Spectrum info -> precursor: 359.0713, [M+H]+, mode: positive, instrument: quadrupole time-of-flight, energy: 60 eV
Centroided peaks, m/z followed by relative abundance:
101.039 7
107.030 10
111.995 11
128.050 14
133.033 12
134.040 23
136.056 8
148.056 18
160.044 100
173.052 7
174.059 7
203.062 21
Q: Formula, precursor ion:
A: C17H13ClFN4O2+
Q: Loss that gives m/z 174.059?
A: C7H6ClN2O2
Q: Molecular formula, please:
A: C17H12ClFN4O2
Q: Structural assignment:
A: Cc1cc(=O)c(C(=O)Nc2ccc(Cl)cn2)nn1-c1ccccc1F
